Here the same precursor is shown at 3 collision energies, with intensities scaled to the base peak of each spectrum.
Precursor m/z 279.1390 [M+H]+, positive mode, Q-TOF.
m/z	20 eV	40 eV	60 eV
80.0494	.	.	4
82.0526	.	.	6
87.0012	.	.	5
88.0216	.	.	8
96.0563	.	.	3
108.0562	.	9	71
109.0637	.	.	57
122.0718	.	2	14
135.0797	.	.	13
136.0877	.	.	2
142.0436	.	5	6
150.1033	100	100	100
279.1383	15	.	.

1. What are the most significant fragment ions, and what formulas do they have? 150.1033 C8H12N3+; 135.0797 C7H9N3+; 122.0718 C6H8N3+; 109.0637 C5H7N3+; 108.0562 C5H6N3+
2. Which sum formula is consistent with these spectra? C12H18N6S
3. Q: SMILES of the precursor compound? CCc1nsc(NCCc2nnc3n2CCCC3)n1
